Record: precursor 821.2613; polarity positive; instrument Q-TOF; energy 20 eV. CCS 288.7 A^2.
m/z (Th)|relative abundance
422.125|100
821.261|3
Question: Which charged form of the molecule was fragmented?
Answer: [2M+Na]+
Question: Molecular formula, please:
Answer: C19H21N5O3S
Question: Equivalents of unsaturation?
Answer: 12
